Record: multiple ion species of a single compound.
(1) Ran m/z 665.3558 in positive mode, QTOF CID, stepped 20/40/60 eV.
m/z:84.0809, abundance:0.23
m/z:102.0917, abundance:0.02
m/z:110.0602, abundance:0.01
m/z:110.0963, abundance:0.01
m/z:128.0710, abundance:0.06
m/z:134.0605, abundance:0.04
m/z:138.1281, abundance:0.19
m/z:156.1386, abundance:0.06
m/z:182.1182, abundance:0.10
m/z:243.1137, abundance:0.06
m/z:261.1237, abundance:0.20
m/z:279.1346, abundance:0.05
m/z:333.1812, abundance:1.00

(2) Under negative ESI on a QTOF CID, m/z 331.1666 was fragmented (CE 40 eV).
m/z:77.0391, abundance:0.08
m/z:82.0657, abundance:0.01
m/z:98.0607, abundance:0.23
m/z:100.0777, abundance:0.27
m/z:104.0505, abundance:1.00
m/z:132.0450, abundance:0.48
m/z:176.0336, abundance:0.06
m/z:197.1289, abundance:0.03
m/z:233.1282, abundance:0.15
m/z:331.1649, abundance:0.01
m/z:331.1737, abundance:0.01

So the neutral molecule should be 332.1743 from 665.3558 as [2M+H]+; 332.1739 from 331.1666 as [M-H]-.
1. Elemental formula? C18H24N2O4
2. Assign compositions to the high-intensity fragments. from the [M-H]- precursor, 233.1282 C13H17N2O2-, 132.0450 C8H6NO-, 104.0505 C7H6N-, 100.0777 C5H10NO-, 98.0607 C5H8NO-
3. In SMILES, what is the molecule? c1ccc(CNC(=O)N2CCC(OC3CCC3)CC2)cc1C(=O)O
4. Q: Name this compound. 3-{[(4-cyclobutoxypiperidine-1-carbonyl)amino]methyl}benzoic acid
